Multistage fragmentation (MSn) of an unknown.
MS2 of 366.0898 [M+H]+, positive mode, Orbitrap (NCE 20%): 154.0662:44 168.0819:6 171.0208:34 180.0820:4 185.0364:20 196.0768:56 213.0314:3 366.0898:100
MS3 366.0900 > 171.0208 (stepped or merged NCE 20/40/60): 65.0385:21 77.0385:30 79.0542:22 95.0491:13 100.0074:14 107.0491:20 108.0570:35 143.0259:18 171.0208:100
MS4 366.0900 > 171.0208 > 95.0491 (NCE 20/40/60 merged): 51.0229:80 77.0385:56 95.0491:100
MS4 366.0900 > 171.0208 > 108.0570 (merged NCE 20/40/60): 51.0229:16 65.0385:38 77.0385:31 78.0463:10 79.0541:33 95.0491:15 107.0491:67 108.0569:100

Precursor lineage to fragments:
C18H18ClFNO4+ -(C10H10FNO2)-> C8H8ClO2+ -(C2HClO)-> C6H7O+
C18H18ClFNO4+ -(C10H10FNO2)-> C8H8ClO2+ -(CClO)-> C7H8O+
- What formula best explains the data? C18H17ClFNO4
- Report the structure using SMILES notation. COc1ccc(N2Cc3cc(Cl)cc(OC)c3OC(C)C2=O)cc1F
